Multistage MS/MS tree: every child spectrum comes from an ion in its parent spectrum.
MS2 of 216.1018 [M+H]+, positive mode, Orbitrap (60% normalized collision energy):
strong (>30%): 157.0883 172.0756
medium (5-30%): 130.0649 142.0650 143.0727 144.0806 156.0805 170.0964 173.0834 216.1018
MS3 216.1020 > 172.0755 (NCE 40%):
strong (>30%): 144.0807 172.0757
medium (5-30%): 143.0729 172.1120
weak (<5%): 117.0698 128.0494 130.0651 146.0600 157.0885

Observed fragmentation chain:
C13H14NO2+ -(C2H4O)-> C11H10NO+
What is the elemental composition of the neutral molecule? C13H13NO2. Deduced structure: CCc1c(C)nc2ccccc2c1C(=O)O. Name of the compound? 3-ethyl-2-methylquinoline-4-carboxylic acid.
